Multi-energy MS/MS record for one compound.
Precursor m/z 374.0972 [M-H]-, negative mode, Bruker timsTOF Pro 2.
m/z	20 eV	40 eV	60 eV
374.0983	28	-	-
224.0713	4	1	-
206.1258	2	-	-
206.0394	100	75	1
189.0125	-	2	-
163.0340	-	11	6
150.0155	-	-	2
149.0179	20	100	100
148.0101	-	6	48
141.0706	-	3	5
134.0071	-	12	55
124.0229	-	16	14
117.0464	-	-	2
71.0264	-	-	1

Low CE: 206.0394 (C9H8N3OS-) most intense. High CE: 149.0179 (C7H5N2S-) most intense.
1. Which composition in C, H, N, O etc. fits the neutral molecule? C21H17N3O2S
2. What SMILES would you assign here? N(C(=O)CNC(=O)Cc1cccc2ccccc12)c1nc2ccccc2s1
